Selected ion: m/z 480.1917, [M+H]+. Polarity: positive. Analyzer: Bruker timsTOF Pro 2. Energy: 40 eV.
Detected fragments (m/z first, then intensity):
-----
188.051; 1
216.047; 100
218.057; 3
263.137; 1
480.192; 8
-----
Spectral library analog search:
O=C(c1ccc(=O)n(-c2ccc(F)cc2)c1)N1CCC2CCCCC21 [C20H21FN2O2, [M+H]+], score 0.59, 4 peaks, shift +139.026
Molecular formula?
C24H25F4N3O3
Substructures:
amide, benzene ring, pyridine, piperidine, trifluoromethyl, aryl fluoride
Top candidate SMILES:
O=C(c1ccc(Oc2ccccc2F)nc1)N1CCC(C2CCCN(C(=O)C(F)(F)F)C2)CC1
